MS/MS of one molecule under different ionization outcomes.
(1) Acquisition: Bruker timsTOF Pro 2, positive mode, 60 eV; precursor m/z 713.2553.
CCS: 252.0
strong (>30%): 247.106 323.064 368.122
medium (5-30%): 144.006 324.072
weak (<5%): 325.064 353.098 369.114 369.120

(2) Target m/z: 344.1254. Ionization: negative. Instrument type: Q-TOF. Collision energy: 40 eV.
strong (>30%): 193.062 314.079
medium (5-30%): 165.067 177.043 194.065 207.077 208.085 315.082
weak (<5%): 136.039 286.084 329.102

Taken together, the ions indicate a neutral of 345.1330 from 713.2553 as [2M+Na]+, 345.1327 from 344.1254 as [M-H]-.
Question: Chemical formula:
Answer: C17H19N3O5
Question: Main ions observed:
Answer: from the [M-H]- precursor, 329.102 C16H15N3O5-; 314.079 C15H12N3O5-; 208.085 C10H12N2O3-; 207.077 C10H11N2O3-; 177.043 C9H7NO3-
Question: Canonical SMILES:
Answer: O=C(Nc1cc(OC)c(OC)cc1C(=O)N(C)C)c1cccnc1O
Question: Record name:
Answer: N-[2-(dimethylcarbamoyl)-4,5-dimethoxyphenyl]-2-hydroxypyridine-3-carboxamide
